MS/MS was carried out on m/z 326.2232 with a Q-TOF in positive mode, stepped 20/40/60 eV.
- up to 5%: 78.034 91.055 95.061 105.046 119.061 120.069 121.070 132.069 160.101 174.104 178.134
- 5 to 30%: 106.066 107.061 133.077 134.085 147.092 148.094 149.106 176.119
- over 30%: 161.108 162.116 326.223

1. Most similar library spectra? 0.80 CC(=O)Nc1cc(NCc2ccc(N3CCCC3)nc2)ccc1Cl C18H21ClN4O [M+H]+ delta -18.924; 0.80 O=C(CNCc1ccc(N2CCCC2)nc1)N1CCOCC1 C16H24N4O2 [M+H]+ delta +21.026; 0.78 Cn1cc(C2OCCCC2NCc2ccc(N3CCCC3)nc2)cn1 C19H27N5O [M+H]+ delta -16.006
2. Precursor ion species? [M+H]+
3. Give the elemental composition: C20H27N3O
4. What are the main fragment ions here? 176.119 C10H14N3+; 162.116 C10H14N2+; 161.108 C10H13N2+; 134.085 C8H10N2+; 133.077 C8H9N2+
5. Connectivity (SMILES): C(C)C(CO)(NCc1ccc(N2CCCC2)nc1)c1ccccc1
